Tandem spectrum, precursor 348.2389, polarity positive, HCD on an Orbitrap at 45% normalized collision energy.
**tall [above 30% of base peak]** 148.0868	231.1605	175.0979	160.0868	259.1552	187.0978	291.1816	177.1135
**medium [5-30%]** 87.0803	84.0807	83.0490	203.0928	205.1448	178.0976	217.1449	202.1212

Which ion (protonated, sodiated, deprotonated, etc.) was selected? [M+H]+. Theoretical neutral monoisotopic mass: 347.2321. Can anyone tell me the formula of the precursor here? C18H30N5O2+. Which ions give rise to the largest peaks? 259.1552 C14H19N4O+; 231.1605 C13H19N4+; 175.0979 C9H11N4+; 160.0868 C9H10N3+; 148.0868 C8H10N3+. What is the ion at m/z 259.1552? C14H19N4O+. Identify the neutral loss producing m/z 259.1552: C4H11NO. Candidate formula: C18H29N5O2. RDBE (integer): 7. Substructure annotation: amide, methoxy, tertiary amine, aniline nitrogen, piperazine, pyrimidine. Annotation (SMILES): CCC(C)(OC)C(=O)N1CCc2nc(N3CCN(C)CC3)ncc2C1.
